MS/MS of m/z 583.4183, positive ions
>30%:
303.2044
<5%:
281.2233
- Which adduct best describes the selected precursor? [2M+Na]+
- Formula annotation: C16H28N2O2
- Major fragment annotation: 303.2044 C16H28N2NaO2+
- Ring/double-bond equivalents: 4
- MS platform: Bruker timsTOF Pro 2
- Which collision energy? 40 eV
- CCS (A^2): 239.1
